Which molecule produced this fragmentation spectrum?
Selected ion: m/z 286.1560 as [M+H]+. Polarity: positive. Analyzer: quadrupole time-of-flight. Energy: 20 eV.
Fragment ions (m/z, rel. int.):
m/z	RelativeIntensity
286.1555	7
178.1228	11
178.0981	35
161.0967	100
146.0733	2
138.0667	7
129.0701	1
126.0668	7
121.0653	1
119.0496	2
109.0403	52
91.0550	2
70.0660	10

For [M+H]+ the neutral molecule weighs 286.1560 - 1.0073 = 285.1487.
Formula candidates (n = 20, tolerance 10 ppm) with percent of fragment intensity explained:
C16H19N3O2 +3.5 ppm, 100%
C9H16FN9O +8.9 ppm, 100%
C11H17F2N7 -9.2 ppm, 100%
Peak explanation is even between C16H19N3O2 and C11H17F2N7. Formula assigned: C16H19N3O2 (+3.5 ppm, RDBE 9).
Given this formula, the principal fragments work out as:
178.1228 C11H16NO+, loss of C5H4N2O
178.0981 C9H12N3O+, loss of C7H8O
161.0967 C11H13O+, loss of C5H7N3O
109.0403 C5H5N2O+, loss of C11H15NO
70.0660 C4H8N+, loss of C12H12N2O2; pyrrolinium (proline/pyrrolidine immonium)
The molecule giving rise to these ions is COc1ccc(C2CCCN2C(=O)c2nc[nH]c2C)cc1 (C16H19N3O2).
